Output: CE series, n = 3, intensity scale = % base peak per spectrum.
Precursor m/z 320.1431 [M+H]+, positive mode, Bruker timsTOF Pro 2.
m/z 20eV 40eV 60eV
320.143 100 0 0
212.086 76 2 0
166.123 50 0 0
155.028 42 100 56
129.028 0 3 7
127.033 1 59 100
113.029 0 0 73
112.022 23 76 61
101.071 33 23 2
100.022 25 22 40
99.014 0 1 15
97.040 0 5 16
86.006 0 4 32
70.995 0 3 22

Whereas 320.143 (C16H22N3O2S+) is the most intense fragment under gentle conditions, 127.033 (C5H7N2S+) prevails under harsh ones.
So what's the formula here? C16H21N3O2S
Library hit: 3-[(2-methyl-1,3-thiazol-5-yl)methyl]-1-[2-(2-methylphenoxy)propyl]urea
Translate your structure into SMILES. Cc1ncc(CNC(=O)NCC(C)Oc2ccccc2C)s1
